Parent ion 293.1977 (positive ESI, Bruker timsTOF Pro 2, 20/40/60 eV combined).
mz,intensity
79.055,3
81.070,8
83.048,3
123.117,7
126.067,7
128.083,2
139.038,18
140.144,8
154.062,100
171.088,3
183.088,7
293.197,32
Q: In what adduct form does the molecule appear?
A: [M+H]+
Q: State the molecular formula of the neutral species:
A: C15H24N4O2
Q: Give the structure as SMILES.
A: C1N(C(=O)Nc2cn(C)nc2OC)C(C(C)C)C12CCC2
